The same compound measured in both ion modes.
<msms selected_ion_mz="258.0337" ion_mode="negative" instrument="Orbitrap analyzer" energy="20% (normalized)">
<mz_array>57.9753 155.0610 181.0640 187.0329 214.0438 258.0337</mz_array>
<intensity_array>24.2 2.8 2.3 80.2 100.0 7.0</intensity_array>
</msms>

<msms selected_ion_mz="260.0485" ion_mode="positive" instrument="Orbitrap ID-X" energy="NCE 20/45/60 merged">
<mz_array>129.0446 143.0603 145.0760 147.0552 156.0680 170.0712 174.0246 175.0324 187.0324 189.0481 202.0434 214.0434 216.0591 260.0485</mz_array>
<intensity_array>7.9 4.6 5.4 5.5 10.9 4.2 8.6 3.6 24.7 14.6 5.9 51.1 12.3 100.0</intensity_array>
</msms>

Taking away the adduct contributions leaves 259.0410 from 258.0337 as [M-H]-; 259.0412 from 260.0485 as [M+H]+.
Assigned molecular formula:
C12H9N3O2S
Peak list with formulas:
from the [M+H]+ precursor, 216.0591 C11H10N3S+; 214.0434 C11H8N3S+; 202.0434 C10H8N3S+; 147.0552 C8H7N2O+; 129.0446 C8H5N2+
Enter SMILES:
O=C([O-])C[n+]1c(-c2cscn2)[nH]c2ccccc21
